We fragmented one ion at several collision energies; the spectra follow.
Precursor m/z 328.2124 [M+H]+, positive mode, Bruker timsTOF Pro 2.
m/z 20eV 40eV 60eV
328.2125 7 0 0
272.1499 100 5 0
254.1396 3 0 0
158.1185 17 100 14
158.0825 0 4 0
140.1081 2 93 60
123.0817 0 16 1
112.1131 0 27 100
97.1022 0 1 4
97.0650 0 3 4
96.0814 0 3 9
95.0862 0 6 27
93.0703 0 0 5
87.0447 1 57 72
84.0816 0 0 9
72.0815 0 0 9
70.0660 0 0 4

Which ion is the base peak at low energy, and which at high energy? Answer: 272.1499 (C13H22NO5+) and 112.1131 (C7H14N+), respectively.
Q: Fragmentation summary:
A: 272.1499 C13H22NO5+; 158.1185 C8H16NO2+; 140.1081 C8H14NO+; 123.0817 C8H11O+; 112.1131 C7H14N+; 95.0862 C7H11+; 87.0447 C4H7O2+
Q: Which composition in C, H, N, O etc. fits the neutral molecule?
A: C17H29NO5
Q: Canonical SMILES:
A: CC1CCC(C(=O)OC(C)(C)C)C(C)N1C(=O)C1COCCO1
Q: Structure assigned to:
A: rac-tert-butyl (2R,3R,6S)-1-(1,4-dioxane-2-carbonyl)-2,6-dimethylpiperidine-3-carboxylate
